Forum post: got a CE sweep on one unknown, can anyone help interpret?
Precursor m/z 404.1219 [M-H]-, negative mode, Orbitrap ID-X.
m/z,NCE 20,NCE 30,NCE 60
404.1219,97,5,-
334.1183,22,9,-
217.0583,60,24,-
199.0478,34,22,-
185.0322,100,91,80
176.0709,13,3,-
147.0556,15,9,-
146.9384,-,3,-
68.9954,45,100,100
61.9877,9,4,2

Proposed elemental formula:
C20H18F3N3O3
Proper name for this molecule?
N-[(3,4-DIHYDRO-2H-1,5-BENZODIOXEPIN-7-YL)METHYL]-2-[2-(TRIFLUOROMETHYL)-1H-1,3-BENZODIAZOL-1-YL]ACETAMIDE
Annotation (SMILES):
O=C(Cn1c(C(F)(F)F)nc2ccccc21)NCc1ccc2c(c1)OCCCO2
